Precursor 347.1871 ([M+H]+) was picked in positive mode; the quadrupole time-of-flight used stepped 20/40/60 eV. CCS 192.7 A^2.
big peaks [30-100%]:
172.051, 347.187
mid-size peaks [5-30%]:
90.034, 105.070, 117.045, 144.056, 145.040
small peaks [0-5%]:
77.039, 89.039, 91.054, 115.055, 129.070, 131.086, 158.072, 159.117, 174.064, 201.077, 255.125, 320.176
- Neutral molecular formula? C21H22N4O
- Give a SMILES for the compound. Cc1ccccc1C1CCN(C(=O)c2cccc(-n3cncn3)c2)CC1
